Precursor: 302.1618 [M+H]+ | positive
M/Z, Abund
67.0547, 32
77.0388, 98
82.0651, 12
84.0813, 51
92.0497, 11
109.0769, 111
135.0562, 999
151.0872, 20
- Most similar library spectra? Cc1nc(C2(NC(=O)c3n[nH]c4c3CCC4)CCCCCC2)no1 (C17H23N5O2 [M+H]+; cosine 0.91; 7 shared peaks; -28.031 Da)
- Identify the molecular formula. C15H19N5O2
- Assign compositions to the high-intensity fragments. 135.0562 C7H7N2O+; 109.0769 C6H9N2+; 84.0813 C5H10N+; 67.0547 C5H7+
- Inferred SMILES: n1[nH]c(C2CC2)cc1C(=O)NC1(c2noc(C)n2)CCCC1
- What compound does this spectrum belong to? 5-cyclopropyl-N-[1-(5-methyl-1,2,4-oxadiazol-3-yl)cyclopentyl]-1H-pyrazole-3-carboxamide
- Which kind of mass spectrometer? Bruker timsTOF Pro 2
- Collision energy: 40 eV
- Collision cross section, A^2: 172.3
